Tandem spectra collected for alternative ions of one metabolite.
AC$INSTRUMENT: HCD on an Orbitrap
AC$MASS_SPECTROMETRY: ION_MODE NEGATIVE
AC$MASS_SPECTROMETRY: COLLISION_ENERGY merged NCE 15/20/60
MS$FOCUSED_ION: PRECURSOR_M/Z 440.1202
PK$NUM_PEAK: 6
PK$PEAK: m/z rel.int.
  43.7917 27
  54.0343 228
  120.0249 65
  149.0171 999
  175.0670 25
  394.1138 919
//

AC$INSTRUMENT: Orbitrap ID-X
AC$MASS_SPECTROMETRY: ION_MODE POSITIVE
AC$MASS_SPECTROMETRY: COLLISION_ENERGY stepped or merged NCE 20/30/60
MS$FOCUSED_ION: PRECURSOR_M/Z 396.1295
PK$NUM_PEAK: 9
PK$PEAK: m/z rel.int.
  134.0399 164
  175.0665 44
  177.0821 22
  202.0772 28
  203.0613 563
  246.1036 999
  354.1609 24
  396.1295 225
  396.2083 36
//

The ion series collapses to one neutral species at 395.1220 from 440.1202 as [M+HCOO]-; 395.1222 from 396.1295 as [M+H]+.
Formula	C20H18FN5OS
Fragments	from the [M+HCOO]- precursor, 394.1138 C20H17FN5OS-; 54.0343 C3H4N-
Smiles	Cn1nc(-c2ccc(F)cc2)cc1C(=O)NCCn1ccc(-c2ccsc2)n1
